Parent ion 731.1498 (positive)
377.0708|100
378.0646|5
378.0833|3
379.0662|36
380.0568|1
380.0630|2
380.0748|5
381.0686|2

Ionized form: [2M+Na]+. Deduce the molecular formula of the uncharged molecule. C16H19ClN2O3S. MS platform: Bruker timsTOF Pro 2. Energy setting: 40 eV. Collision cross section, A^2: 265.1.
